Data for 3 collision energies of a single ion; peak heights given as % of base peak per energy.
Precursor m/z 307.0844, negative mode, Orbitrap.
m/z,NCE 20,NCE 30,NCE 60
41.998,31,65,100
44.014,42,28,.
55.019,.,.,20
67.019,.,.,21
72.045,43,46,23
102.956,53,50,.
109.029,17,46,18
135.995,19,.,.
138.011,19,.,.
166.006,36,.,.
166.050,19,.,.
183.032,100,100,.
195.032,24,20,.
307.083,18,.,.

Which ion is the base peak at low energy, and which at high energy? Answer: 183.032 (C8H8ClN2O-) and 41.998 (CNO-), respectively.
Adduct	[M-H]-
Fragments	195.032 C9H8ClN2O-, 183.032 C8H8ClN2O-, 166.050 C8H8NO3-, 166.006 C8H5ClNO-, 138.011 C7H5ClN-, 109.029 C6H5O2-, 72.045 C3H6NO-, 67.019 C4H3O-
Formula	C15H17ClN2O3
Smiles	O=C(NCCC(O)c1ccco1)NCc1ccc(Cl)cc1
